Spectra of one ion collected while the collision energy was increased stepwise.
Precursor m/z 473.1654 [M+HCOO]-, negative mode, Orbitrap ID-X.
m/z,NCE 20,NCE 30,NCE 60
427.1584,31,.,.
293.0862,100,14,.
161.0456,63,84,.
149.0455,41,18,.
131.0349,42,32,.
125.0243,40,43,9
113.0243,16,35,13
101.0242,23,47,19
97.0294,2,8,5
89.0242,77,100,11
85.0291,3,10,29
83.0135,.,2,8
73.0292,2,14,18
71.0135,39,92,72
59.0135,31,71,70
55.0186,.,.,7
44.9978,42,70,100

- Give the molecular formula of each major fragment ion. 161.0456 C6H9O5-, 149.0455 C5H9O5-, 131.0349 C5H7O4-, 125.0243 C6H5O3-, 113.0243 C5H5O3-, 101.0242 C4H5O3-, 89.0242 C3H5O3-, 85.0291 C4H5O2-
- Neutral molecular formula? C20H28O10
- Which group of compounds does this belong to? Fatty acyl glycosides
- Identify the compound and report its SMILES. OCC1OC(OCC2OC(OCC=Cc3ccccc3)C(O)C(O)C2O)C(O)C1O
- Give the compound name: Rosarin
